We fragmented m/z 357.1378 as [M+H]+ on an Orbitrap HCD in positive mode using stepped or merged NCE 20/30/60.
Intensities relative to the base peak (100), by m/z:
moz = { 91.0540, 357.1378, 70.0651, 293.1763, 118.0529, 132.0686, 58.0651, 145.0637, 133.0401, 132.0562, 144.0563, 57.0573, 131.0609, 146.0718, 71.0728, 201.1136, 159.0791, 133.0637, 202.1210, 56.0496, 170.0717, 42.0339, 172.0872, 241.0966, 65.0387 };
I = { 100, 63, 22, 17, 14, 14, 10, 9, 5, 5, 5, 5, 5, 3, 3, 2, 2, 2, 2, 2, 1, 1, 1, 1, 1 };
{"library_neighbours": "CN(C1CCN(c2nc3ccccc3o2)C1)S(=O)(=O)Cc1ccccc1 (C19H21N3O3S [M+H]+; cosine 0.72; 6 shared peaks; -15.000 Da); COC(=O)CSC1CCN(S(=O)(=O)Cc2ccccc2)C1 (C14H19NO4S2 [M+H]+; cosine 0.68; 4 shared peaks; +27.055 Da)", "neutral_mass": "356.1307", "formula": "C18H20N4O2S", "fragments": "144.0563 C8H6N3+, 132.0686 C8H8N2+, 132.0562 C7H6N3+, 118.0529 C7H6N2+, 91.0540 C7H7+, 70.0651 C4H8N+, 58.0651 C3H8N+, 57.0573 C3H7N+", "smiles": "C1C(N(C)S(=O)(=O)Cc2ccccc2)CCN1c1ccc(C#N)nc1"}
